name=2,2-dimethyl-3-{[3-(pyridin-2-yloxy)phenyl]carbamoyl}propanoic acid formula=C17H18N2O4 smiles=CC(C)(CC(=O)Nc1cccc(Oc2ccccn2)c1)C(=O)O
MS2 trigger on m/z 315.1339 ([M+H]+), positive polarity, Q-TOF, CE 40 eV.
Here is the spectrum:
m/z=213.0666 | relInt=1.00,
m/z=170.0607 | relInt=0.45,
m/z=96.0446 | relInt=0.34,
m/z=187.0867 | relInt=0.31,
m/z=185.0712 | relInt=0.22,
m/z=269.1292 | relInt=0.11,
m/z=227.1184 | relInt=0.10,
m/z=251.1183 | relInt=0.09,
m/z=92.0497 | relInt=0.07,
m/z=78.0340 | relInt=0.06,
m/z=93.0570 | relInt=0.04,
m/z=83.0491 | relInt=0.03,
m/z=253.0979 | relInt=0.03,
m/z=169.0766 | relInt=0.02,
m/z=142.0649 | relInt=0.02
Collision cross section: 172.2
